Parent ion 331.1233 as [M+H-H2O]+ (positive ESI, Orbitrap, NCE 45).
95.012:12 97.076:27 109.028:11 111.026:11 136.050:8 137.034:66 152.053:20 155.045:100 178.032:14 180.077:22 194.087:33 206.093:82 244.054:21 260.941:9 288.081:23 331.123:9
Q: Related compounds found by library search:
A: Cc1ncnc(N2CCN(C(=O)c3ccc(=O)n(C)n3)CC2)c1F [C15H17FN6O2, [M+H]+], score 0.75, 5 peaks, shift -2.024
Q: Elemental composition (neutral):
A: C16H20N4O3S
Q: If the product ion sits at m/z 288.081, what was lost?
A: C2H5N
Q: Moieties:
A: amide, alcohol, tertiary amine, piperazine, thiophene
Q: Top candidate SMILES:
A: Cn1nc(C(=O)N2CCN(CC(O)c3cccs3)CC2)ccc1=O
